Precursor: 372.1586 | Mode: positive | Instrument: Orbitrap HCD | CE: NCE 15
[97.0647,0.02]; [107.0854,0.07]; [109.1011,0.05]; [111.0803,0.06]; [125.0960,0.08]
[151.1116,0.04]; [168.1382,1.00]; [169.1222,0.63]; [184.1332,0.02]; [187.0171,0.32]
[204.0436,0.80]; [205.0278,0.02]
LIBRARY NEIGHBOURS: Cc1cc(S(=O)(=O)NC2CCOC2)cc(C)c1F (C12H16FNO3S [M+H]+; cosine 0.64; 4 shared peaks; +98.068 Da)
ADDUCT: [M+H]+
FORMULA: C16H25N3O5S
SMILES: c12c(S(=O)(=O)NC(=O)CC3CCOC(C(C)C)C3)cnn1CCCO2
